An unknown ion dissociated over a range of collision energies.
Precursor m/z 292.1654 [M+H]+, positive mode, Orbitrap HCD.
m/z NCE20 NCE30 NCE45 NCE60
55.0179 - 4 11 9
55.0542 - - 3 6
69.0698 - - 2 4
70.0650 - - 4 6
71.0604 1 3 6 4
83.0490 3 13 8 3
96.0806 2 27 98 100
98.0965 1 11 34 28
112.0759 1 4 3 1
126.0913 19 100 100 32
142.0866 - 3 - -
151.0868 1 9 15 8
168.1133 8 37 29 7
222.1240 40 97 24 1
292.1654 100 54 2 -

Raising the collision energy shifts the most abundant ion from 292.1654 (C15H22N3O3+) to 96.0806 (C6H10N+).
Molecular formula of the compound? C15H21N3O3. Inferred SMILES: C1CC2(CO1)CC2c1nc(C2CN3CCCC3CO2)no1.
